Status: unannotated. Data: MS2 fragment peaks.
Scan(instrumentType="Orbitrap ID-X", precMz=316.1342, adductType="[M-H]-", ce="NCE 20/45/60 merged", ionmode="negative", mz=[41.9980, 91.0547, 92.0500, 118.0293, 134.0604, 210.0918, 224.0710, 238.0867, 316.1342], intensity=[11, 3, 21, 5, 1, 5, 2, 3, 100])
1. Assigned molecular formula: C21H19NO2
2. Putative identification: N-{3-[hydroxy(phenyl)methyl]phenyl}-4-methylbenzamide
3. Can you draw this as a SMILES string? Cc1ccc(C(=O)Nc2cccc(C(O)c3ccccc3)c2)cc1
